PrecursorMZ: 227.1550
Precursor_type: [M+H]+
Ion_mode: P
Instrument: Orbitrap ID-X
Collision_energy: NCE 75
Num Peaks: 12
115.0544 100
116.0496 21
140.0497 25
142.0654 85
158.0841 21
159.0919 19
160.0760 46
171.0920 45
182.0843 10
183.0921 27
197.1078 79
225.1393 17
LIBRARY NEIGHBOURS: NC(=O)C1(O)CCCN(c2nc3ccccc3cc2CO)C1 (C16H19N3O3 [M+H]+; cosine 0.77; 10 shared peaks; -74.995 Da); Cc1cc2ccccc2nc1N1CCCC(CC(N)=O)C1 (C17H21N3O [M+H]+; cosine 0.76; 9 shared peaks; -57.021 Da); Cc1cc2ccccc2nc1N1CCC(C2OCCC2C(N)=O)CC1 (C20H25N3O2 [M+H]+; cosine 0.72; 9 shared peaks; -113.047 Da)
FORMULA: C15H18N2
CLASS: Aminoquinolines and derivatives
SMILES: Cc1cc(N2CCCCC2)nc2ccccc12
